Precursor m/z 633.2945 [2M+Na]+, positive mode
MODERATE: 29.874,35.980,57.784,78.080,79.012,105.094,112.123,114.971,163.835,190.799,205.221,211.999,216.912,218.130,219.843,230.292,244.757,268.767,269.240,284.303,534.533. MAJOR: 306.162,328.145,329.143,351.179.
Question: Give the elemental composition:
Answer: C19H19N3O
Question: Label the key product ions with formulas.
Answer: 218.130 C12H16N3O+
Question: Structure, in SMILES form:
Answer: C1Cc2ccc(C)cc2N1C(=O)Cc1cn2cccc(C)c2n1
Question: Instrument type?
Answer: Bruker timsTOF Pro 2
Question: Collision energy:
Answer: stepped 20/40/60 eV
Question: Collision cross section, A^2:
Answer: 244.5
